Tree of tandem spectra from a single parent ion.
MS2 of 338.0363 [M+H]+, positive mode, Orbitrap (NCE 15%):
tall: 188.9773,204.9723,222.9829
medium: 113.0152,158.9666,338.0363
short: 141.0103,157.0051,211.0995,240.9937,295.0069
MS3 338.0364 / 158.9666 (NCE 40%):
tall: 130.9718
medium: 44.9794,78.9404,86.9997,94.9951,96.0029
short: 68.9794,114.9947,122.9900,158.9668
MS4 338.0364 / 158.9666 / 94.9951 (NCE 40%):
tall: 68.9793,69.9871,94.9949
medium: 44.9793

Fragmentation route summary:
C14H13ClN3O3S+, minus C8H9N3O2 gives C6H4ClOS+
- Based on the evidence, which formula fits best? C14H12ClN3O3S
- SMILES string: c12ccc(C)cc1nnn2S(=O)(=O)c1cc(Cl)ccc1OC
